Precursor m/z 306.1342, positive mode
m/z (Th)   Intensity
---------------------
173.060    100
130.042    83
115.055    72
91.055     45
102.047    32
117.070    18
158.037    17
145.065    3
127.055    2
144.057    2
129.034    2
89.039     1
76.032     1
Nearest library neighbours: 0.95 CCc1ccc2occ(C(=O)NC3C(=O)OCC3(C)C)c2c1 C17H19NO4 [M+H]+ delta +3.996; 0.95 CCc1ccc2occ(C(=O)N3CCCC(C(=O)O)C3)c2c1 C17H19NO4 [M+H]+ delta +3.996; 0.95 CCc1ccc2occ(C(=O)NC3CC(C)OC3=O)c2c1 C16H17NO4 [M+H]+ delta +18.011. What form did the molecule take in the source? [M+H]+. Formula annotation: C16H19NO5. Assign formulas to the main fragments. 173.060 C11H9O2+; 130.042 C9H6O+; 115.055 C9H7+; 102.047 C8H6+; 91.055 C7H7+. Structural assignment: CCc1ccc2occ(C(=O)NC(C)(CO)C(=O)OC)c2c1. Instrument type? Bruker timsTOF Pro 2. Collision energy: 60 eV. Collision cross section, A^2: 169.0.
